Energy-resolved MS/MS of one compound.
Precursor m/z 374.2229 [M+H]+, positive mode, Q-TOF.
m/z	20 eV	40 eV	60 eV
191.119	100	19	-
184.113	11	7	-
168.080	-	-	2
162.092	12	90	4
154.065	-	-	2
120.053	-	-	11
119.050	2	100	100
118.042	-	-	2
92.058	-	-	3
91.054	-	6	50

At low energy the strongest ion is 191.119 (C11H15N2O+), but at high energy 119.050 (C8H7O+) outgrows it.
Fragments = 191.119 C11H15N2O+, 184.113 C13H14N+, 162.092 C10H12NO+, 119.050 C8H7O+, 91.054 C7H7+
Formula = C24H27N3O
Smiles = Cc1[nH]c2ccccc2c1C1=CCN(Cc2cccc(C(=O)N(C)C)c2)CC1
